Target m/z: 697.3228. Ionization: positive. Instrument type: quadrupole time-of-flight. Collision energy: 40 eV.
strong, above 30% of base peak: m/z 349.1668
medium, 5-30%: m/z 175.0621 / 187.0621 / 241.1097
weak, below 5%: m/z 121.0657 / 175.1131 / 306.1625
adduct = [2M+H]+
neutral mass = 348.1586
formula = C20H20N4O2
fragments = 349.1668 C20H21N4O2+; 187.0621 C9H7N4O+; 175.0621 C8H7N4O+
smiles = COc1ccccc1C1CCCCN1C(=O)c1nnc2ccccc2n1
